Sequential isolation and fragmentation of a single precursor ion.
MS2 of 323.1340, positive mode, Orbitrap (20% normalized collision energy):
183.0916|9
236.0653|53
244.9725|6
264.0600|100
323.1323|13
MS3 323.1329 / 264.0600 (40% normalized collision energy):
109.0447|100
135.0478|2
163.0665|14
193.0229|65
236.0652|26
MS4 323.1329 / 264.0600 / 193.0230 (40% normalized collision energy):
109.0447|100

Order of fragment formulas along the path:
C15H20FN4OS+, minus C3H9N gives C12H11FN3OS+, minus C3H5NO gives C9H6FN2S+
Q: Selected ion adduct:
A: [M+H]+
Q: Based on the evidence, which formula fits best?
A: C15H19FN4OS
Q: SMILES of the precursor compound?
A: CC(C)NC(=O)CN(C)c1nnc(Cc2ccc(F)cc2)s1
Q: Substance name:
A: 2-({5-[(4-fluorophenyl)methyl]-1,3,4-thiadiazol-2-yl}(methyl)amino)-N-(propan-2-yl)acetamide
